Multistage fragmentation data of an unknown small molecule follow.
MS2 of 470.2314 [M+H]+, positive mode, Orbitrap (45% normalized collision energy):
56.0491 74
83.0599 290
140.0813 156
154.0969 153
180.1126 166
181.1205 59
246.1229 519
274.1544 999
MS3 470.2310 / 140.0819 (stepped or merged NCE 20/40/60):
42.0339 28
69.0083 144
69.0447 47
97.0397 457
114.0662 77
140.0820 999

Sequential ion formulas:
C25H33ClN5O2+, minus C19H23ClN2O gives C6H10N3O+
1. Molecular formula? C25H32ClN5O2
2. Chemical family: Organoheterocyclic compounds > Diazinanes > Piperazines
3. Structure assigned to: nefazodone
4. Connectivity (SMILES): CCc1nn(CCCN2CCN(c3cccc(Cl)c3)CC2)c(=O)n1CCOc1ccccc1
